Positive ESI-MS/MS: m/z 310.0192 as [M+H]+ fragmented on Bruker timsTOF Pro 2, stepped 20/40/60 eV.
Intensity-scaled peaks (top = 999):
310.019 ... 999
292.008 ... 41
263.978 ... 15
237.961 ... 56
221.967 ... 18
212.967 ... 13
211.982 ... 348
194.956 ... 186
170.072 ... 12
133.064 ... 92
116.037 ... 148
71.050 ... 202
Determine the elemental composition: C12H12BrN3O2. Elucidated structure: n1c(NC(=O)C2CCCO2)cc(Br)c2cc[nH]c12.
